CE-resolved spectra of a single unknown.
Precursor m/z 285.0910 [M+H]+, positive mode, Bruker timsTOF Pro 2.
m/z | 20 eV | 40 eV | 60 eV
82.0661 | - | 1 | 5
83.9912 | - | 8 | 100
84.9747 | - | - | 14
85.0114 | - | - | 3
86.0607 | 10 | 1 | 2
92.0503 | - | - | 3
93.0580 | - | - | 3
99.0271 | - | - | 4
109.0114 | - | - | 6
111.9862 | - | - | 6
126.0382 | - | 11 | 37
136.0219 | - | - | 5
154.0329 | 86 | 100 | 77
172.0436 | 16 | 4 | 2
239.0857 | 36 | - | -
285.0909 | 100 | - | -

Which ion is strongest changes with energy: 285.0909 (C12H17N2O4S+) at the low end, 83.9912 (C3H2NS+) at the high end.
FRAGMENTS	239.0857 C11H15N2O2S+; 154.0329 C7H8NOS+; 126.0382 C6H8NS+; 86.0607 C4H8NO+; 83.9912 C3H2NS+
FORMULA	C12H16N2O4S
SMILES	CC(C)c1nc(C(=O)N2CCOC(C(=O)O)C2)cs1
NAME	4-[2-(propan-2-yl)-1,3-thiazole-4-carbonyl]morpholine-2-carboxylic acid
